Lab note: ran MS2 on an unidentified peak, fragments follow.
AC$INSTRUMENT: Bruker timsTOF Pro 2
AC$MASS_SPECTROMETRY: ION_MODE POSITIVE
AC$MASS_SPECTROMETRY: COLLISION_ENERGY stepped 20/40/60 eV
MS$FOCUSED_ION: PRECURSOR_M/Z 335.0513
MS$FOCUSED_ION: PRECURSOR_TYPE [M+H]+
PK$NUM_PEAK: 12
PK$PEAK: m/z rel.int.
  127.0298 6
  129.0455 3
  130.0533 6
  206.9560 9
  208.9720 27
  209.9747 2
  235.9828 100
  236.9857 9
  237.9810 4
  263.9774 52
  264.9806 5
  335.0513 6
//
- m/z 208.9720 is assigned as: C8H6BrN2+
- Proposed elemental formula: C14H15BrN4O
- Annotated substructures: amide; aniline nitrogen; pyridine; aryl bromide
- Annotation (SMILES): O=C(CNc1ncc(Br)c2cccnc12)NCC1CC1
